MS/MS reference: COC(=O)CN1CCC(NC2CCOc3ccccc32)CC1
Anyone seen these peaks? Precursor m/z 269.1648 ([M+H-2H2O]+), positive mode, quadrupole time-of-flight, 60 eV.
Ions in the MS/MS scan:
77.039 20 C6H5+
79.055 11 C6H7+
89.039 2 C7H5+
90.046 2 C7H6+
103.055 8 C8H7+
105.070 15 C8H9+
106.066 100 C7H8N+
107.073 94 C7H9N+
122.097 2 C8H12N+
